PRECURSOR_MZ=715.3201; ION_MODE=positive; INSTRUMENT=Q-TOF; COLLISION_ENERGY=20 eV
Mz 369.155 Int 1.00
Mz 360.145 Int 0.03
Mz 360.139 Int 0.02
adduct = [2M+Na]+
formula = C17H22N4O4
